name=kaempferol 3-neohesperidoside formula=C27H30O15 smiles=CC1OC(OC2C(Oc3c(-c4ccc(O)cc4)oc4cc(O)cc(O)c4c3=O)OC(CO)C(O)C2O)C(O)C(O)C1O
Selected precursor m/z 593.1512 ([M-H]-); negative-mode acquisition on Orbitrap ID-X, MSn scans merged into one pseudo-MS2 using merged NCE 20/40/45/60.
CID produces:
107.0137 46
129.0345 25
132.0216 38
167.0500 22
169.0293 25
182.0369 36
183.0447 100
185.0240 72
187.0397 24
199.0396 30
210.0317 24
211.0395 86
213.0188 41
226.0265 23
227.0343 385
255.0289 801
256.0368 35
284.0314 999
285.0393 88
593.1487 533
